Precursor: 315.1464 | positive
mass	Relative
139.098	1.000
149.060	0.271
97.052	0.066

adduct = [M+K]+
formula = C16H24N2O2
fragments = 139.098 C8H13NO+, 97.052 C5H7NO+
smiles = Cc1cc(C(=O)NC(CCO)C2CCCCC2)ccn1
instrument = Bruker timsTOF Pro 2
collision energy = 40 eV
ccs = 174.3
